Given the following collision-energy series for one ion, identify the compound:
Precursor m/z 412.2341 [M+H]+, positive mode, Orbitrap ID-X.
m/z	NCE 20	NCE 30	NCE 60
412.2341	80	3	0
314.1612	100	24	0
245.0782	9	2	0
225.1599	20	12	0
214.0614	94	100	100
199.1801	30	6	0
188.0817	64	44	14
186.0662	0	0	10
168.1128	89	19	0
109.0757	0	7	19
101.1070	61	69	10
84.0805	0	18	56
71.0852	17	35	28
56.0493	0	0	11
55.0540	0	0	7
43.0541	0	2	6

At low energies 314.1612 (C16H20N5O2+) dominates the spectrum; 214.0614 (C11H8N3O2+) does so at high energies.
{"fragments": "314.1612 C16H20N5O2+; 225.1599 C12H21N2O2+; 214.0614 C11H8N3O2+; 199.1801 C11H23N2O+; 188.0817 C10H10N3O+; 109.0757 C6H9N2+; 101.1070 C5H13N2+; 84.0805 C5H10N+", "formula": "C22H29N5O3", "smiles": "CCC(CC)C(=O)N1CCC(NC(=O)Nc2ccc(Oc3cccnc3)nc2)CC1"}
